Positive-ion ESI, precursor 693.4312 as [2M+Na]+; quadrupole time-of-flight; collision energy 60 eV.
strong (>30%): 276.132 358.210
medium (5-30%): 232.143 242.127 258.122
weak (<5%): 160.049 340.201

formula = C18H29N3O3
precursor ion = C36H58N6NaO6+
smiles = Cc1c(NC(=O)C(C)(O)C2CCC2)c(=O)n(C2CCCCC2)n1C
